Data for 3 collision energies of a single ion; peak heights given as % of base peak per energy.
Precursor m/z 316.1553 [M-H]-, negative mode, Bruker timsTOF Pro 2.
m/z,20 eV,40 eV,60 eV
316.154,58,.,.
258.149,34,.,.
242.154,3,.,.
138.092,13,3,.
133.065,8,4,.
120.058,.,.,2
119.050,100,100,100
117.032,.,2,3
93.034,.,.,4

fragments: 258.149 C16H20NO2-; 138.092 C8H12NO-; 119.050 C8H7O-
formula: C18H23NO4
smiles: O(CC(=O)O)c1ccc(C(C)NC(=O)C2CCC=CCC2)cc1
